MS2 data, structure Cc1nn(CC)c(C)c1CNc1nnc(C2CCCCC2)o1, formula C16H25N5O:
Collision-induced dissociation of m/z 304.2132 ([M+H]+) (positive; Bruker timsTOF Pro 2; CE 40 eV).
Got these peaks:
strong (>30%): 109.0766 [C6H9N2+] 137.1079 [C8H13N2+]
medium (5-30%): 180.1134 [C9H14N3O+]
weak (<5%): 68.0520 80.0516 [C5H6N+] 97.0888 98.0940 196.1280
